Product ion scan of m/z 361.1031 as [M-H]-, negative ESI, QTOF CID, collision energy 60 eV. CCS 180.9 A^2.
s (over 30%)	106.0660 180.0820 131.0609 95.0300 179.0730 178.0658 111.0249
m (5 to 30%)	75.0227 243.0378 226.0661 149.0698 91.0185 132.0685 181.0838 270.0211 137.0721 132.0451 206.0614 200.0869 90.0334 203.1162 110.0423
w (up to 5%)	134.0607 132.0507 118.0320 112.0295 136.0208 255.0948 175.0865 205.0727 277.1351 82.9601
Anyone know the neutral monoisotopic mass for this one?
362.1100
Candidate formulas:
C16H13F3N6O (+0.2 ppm), C12H27ClN2O4S2 (+0.8 ppm), C18H19FN2O3S (+0.9 ppm), C14H28Cl2O4S (+5.1 ppm); 118 CHNOPSFCl formulas within 10 ppm
What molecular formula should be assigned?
C18H19FN2O3S
Inferred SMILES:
c1cc(C)c(C(=O)N2CCCC2)c(NS(=O)(=O)c2ccccc2F)c1
